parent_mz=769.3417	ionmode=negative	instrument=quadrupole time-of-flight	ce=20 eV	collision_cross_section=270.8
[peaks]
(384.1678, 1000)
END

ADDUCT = [2M-H]-
FORMULA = C19H23N5O4
